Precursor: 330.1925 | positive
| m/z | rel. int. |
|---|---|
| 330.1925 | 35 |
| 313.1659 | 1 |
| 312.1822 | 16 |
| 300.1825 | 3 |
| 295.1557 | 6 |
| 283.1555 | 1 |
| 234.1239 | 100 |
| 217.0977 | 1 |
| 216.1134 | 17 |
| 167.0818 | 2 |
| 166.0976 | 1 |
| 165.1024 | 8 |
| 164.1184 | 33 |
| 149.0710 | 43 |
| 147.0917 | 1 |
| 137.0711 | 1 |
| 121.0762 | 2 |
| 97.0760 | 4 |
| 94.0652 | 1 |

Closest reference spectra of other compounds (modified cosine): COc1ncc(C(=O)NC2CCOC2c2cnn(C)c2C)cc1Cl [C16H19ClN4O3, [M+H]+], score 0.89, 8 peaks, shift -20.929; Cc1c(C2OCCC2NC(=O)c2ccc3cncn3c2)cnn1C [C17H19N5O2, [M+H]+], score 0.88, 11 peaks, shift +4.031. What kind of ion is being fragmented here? [M+H]+. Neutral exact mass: 329.1852. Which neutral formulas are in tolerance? C17H23N5O2 (+0.1 ppm), C12H26F3N5S (-2.7 ppm), C11H29Cl2N7 (-2.8 ppm), C12H23F4N5O (+4.1 ppm); 14 CHNOPSFCl formulas within 5 ppm. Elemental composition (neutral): C17H23N5O2. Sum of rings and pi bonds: 9. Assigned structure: Cc1c(C2OCCC2NC(=O)c2ccnc(N(C)C)c2)cnn1C. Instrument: Orbitrap ID-X. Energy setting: NCE 20.
